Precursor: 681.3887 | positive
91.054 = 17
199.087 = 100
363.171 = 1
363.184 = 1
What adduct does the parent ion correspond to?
[2M+H]+
How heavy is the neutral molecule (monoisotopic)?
340.1899
What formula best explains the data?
C19H24N4O2
Substructure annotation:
amide, lactam, benzene ring, pyrazole
SMILES:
c1nn(Cc2ccccc2)c(C)c1C(=O)NC1CCC(=O)NC1(C)C
Instrument:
Bruker timsTOF Pro 2
Which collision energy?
60 eV
Collision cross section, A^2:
258.9
